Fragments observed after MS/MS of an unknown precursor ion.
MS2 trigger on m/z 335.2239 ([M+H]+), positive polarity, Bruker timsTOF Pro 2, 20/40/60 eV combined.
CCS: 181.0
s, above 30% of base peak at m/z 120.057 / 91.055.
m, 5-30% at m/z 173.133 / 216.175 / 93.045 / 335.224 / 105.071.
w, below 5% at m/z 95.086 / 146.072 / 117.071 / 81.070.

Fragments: 173.133 C13H17+; 120.057 C6H6N3+; 91.055 C7H7+
Formula: C21H26N4
Rdbe: 11
Smiles: CC(NC(c1ccccc1)C1CCCCC1)c1nnc2ccccn12
